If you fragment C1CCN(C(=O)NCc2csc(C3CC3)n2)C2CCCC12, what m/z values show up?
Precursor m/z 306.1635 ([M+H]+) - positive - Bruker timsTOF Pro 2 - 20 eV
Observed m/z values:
# Big peaks
126.1281 181.0434 306.1635
# Mid-size peaks
138.0376 152.1074 183.0401
CCS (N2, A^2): 175.7
